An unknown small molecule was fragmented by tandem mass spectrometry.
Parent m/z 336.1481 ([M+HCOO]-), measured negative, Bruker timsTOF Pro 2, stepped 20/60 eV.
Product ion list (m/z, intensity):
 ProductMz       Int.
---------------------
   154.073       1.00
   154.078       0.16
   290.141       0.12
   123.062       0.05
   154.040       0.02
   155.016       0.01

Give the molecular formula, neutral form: C14H18FN5O
Contained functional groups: urea, benzene ring, aryl fluoride
Suggested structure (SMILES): Cc1cc(F)ccc1CCNC(=O)NCc1ncnn1C
Common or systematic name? 1-[2-(4-fluoro-2-methylphenyl)ethyl]-3-[(1-methyl-1H-1,2,4-triazol-5-yl)methyl]urea
